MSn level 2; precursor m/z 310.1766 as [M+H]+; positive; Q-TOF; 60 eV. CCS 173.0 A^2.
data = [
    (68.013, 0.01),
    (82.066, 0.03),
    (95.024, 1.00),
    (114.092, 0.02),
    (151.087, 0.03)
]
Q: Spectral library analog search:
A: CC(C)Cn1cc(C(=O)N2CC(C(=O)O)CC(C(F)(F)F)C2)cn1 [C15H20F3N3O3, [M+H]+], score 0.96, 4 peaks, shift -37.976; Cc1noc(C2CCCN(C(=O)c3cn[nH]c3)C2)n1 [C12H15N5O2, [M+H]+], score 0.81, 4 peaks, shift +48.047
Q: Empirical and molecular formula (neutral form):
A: C15H23N3O4
Q: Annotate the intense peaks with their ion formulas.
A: 95.024 C4H3N2O+, 82.066 C5H8N+
Q: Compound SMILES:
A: COCC1(C(=O)O)CCCN1C(=O)c1cnn(CC(C)C)c1
Q: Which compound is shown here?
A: 2-(methoxymethyl)-1-[1-(2-methylpropyl)-1H-pyrazole-4-carbonyl]pyrrolidine-2-carboxylic acid
